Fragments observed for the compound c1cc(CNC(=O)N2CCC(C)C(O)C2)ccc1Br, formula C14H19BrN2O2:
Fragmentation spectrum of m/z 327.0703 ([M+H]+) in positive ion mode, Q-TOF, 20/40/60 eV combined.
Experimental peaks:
**>30%** 98.097 [C6H12N+] 116.107 [C6H14NO+] 168.965 [C7H6Br+] 327.070 [C14H20BrN2O2+]
**5-30%** 89.039 [C7H5+] 90.046 [C7H6+] 142.087 [C7H12NO2+] 309.060 [C14H18BrN2O+]
**<5%** 69.070 [C5H9+] 124.076 [C7H10NO+]
